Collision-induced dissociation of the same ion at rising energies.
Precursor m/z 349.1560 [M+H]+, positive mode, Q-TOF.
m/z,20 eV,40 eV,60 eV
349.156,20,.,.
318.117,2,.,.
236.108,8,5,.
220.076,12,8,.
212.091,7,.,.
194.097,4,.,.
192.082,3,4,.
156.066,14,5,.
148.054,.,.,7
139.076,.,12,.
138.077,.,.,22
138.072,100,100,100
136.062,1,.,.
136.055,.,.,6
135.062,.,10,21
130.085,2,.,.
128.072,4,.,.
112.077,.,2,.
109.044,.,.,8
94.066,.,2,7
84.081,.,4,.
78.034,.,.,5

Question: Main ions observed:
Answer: 220.076 C12H11FNO2+, 138.072 C8H9FN+, 135.062 C9H8F+
Question: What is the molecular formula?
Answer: C18H21FN2O4
Question: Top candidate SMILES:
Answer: CN1C(=O)CC(C(=O)N2CCC(C(=O)O)CC2)C1c1ccc(F)cc1
Question: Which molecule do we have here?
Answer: 1-[2-(4-fluorophenyl)-1-methyl-5-oxopyrrolidine-3-carbonyl]piperidine-4-carboxylic acid
